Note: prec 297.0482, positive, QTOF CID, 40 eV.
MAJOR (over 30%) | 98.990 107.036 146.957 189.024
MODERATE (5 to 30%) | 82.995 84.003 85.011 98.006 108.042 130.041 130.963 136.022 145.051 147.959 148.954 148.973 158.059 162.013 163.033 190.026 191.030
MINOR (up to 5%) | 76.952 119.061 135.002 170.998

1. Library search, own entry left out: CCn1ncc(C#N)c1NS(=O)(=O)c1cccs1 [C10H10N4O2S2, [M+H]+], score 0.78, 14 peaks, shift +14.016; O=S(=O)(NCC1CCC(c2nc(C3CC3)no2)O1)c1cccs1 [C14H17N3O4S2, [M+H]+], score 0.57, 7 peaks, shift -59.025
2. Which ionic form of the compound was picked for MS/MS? [M+H]+
3. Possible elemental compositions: C11H18ClO3PS (+2.2 ppm), C11H12N4O2S2 (+2.6 ppm), C19H5FN2O (+7.9 ppm), C14H14FO2PS (-9.1 ppm), C12H15Cl2FO3 (+9.1 ppm); 70 CHNOPSFCl formulas within 10 ppm
4. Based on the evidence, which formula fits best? C11H12N4O2S2
5. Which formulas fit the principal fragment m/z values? 148.973 C4H5O2S2+, 146.957 C4H3O2S2+, 130.963 C4H3OS2+, 130.041 C7H4N3+, 107.036 C4H3N4+, 85.011 C4H5S+, 84.003 C4H4S+, 82.995 C4H3S+
6. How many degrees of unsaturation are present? 8
7. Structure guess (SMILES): CC(C)n1cc(C#N)c(NS(=O)(=O)c2cccs2)n1
